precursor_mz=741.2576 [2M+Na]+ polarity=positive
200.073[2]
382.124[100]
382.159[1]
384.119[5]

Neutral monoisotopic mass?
359.1337
What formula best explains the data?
C15H25N3O3S2
Equivalents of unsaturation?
5
Structure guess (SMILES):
CCc1cnc(C(C)NC(=O)N2CCC(C)(C)S(=O)(=O)CC2)s1
Instrument:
Bruker timsTOF Pro 2
Energy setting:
20/40/60 eV combined
Collision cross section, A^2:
251.1
